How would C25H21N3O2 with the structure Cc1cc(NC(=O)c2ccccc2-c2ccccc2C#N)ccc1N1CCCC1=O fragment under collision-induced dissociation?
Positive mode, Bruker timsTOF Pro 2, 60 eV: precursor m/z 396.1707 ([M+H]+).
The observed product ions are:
178.0656 ... 1000 = C13H8N+
151.0547 ... 585 = C12H7+
206.0605 ... 212 = C14H8NO+
177.0576 ... 160 = C13H7N+
176.0495 ... 21 = C13H6N+
CCS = 187.6
